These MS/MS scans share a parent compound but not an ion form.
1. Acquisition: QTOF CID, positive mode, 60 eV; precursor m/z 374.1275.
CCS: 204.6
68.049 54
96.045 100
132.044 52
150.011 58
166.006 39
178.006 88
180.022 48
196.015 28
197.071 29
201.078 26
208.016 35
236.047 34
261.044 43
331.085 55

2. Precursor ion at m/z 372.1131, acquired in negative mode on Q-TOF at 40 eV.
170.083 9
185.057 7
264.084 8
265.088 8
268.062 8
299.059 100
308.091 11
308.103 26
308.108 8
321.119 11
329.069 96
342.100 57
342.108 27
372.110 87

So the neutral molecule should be 373.1202 from 374.1275 as [M+H]+; 373.1204 from 372.1131 as [M-H]-.
formula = C19H20ClN3O3
fragments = from the [M-H]- precursor, 342.100 C18H17ClN3O2-; 329.069 C17H14ClN2O3-; 308.103 C17H14N3O3-; 299.059 C16H12ClN2O2-; 268.062 C15H11ClN3-
smiles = CN1CCc2nc(C=Cc3cc(Cl)c4c(c3)OCCCO4)[nH]c(=O)c2C1
